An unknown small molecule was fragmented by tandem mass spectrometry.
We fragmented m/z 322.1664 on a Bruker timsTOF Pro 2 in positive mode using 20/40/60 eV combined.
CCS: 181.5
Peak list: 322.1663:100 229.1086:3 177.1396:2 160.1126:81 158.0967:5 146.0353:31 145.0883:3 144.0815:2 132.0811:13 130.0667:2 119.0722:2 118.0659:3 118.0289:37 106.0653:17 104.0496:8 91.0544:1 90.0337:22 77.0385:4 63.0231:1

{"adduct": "[M+H]+", "formula": "C18H19N5O", "smiles": "C1CC(NC(=O)c2ccc3[nH]nnc3c2)CCN1c1ccccc1", "name": "N-(1-phenylpiperidin-4-yl)-1H-1,2,3-benzotriazole-5-carboxamide"}
